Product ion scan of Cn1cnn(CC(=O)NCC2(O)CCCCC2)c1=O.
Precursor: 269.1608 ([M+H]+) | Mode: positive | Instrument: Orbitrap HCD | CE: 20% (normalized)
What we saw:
251.1508 32 C12H19N4O2+
157.0721 100 C5H9N4O2+
140.0456 20 C5H6N3O2+
112.0506 24 C4H6N3O+
95.0855 23 C7H11+
